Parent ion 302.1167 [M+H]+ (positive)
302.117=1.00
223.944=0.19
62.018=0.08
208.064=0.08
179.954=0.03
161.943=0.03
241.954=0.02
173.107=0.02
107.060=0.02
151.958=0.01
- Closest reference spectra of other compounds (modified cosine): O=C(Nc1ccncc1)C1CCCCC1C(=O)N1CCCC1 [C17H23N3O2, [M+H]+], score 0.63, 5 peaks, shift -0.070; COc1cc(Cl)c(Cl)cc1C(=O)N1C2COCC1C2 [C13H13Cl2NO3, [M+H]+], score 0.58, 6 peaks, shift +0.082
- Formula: C15H16ClN5
- Key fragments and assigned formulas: 208.064 C10H11ClN3+
- Please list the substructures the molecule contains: pyridine, pyrrolidine, pyrimidine, aryl chloride
- Proposed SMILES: Clc1cnc(N2CCC3CN(c4ccccn4)CC32)nc1
- Library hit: 5-chloro-2-[5-(pyridin-2-yl)-octahydropyrrolo[3,4-b]pyrrol-1-yl]pyrimidine
- Instrument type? Orbitrap ID-X
- Collision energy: NCE 20%
